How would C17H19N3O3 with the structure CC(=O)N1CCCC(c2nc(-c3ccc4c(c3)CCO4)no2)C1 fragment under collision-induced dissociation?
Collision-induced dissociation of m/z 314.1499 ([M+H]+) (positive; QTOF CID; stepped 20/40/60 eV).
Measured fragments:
314.151	3	C17H20N3O3+
154.087	69
126.092	27	C7H12NO+
112.076	100	C6H10NO+
84.082	36	C5H10N+
